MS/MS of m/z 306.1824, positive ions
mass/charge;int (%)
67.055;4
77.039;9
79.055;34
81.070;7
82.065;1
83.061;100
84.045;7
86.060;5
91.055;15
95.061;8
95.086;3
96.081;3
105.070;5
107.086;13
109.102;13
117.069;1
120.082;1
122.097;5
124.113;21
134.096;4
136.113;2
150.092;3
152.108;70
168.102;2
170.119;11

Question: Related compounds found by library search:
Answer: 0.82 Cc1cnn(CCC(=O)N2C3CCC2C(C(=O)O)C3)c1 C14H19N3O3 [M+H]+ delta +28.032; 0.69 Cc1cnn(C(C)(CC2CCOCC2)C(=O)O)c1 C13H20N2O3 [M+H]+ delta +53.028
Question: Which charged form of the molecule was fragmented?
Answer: [M+H]+
Question: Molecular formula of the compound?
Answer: C16H23N3O3
Question: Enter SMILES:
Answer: n1cc(C)cn1CCC(=O)N1CCC(C(=O)O)C2CCCC21
Question: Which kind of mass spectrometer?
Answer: Bruker timsTOF Pro 2
Question: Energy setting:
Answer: 60 eV
